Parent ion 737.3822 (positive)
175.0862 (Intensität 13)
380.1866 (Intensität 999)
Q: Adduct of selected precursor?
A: [2M+Na]+
Q: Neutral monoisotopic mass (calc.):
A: 357.1965
Q: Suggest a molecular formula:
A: C19H24FN5O
Q: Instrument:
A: Bruker timsTOF Pro 2
Q: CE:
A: 40 eV
Q: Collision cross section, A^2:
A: 282.8
